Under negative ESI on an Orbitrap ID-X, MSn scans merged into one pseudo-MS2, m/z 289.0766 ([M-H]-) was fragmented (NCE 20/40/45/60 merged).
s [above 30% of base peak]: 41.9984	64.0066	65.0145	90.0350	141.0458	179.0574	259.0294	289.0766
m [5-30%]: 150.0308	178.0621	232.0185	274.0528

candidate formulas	C13H14N4O2S (+0.4 ppm), C14H20Cl2O2 (-0.5 ppm), C8H18O11 (-3.6 ppm), C8H14F4N4OS (+4.9 ppm); 24 CHNOPSFCl formulas within 5 ppm
formula	C13H14N4O2S
precursor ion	C13H13N4O2S-
groups	nitrile, thiophene, pyrimidine
smiles	c1(=O)n(C)c(NC(C)c2ccsc2)c(C#N)c(=O)n1C
